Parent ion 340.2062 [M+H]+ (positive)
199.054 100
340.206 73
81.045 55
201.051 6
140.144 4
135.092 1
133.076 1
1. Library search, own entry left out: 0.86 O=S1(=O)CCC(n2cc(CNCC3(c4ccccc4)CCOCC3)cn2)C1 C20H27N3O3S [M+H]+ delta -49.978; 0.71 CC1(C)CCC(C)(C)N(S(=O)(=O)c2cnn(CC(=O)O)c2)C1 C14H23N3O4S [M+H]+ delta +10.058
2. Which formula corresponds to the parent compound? C17H29N3O2S
3. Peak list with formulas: 140.144 C9H18N+; 81.045 C4H5N2+
4. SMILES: CC(C)(C)CC1CCCN1Cc1cnn(C2CCS(=O)(=O)C2)c1
5. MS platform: Bruker timsTOF Pro 2
6. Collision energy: 20/40/60 eV combined
7. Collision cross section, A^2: 182.0
